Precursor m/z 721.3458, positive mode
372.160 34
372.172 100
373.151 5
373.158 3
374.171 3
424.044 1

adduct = [2M+Na]+
formula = C18H24FN3O3
instrument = Bruker timsTOF Pro 2
collision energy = 20 eV
ccs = 272.6
